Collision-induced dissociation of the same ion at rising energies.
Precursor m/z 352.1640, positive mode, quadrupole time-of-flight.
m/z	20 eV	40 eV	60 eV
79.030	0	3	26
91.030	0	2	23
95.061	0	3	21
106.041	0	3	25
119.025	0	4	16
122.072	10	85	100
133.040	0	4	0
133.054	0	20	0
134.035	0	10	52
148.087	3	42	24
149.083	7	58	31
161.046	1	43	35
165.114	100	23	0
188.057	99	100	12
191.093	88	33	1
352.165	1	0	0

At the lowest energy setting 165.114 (C8H13N4+) is the base peak; at the highest, 122.072 (C6H8N3+) is.
adduct	[M+H]+
fragments	191.093 C9H11N4O+, 188.057 C8H6N5O+, 165.114 C8H13N4+, 161.046 C7H5N4O+, 149.083 C7H9N4+, 148.087 C8H10N3+, 134.035 C6H4N3O+, 122.072 C6H8N3+
formula	C16H17N9O
name	4-(pyrimidin-2-yl)-N-[2-(1H-1,2,4-triazol-1-yl)pyridin-3-yl]piperazine-1-carboxamide
smiles	O=C(Nc1cccnc1-n1cncn1)N1CCN(c2ncccn2)CC1
